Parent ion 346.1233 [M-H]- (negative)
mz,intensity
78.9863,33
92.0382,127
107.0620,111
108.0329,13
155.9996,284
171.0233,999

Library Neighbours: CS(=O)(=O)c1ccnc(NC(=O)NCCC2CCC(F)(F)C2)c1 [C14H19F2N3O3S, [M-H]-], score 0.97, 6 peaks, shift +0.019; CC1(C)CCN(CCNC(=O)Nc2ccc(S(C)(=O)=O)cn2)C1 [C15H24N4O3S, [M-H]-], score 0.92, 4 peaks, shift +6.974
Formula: C17H21N3O3S
Precursor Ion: C17H20N3O3S-
Smiles: Cc1ccc(C(C)NC(=O)Nc2cc(S(C)(=O)=O)ccn2)cc1C
Instrument: Bruker timsTOF Pro 2
Collision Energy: 40 eV
Ccs: 193.8
